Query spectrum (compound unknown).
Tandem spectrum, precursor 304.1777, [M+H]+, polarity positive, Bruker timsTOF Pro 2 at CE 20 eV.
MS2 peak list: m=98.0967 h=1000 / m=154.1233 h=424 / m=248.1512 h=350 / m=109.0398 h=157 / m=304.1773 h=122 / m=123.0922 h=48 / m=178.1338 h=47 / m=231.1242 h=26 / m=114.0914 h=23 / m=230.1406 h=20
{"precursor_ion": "C15H22N5O2+", "fragments": "248.1512 C12H18N5O+; 154.1233 C9H16NO+; 98.0967 C6H12N+", "formula": "C15H21N5O2", "smiles": "CCC(=O)N1CCCCCC1c1noc(-c2cnn(C)c2)n1"}
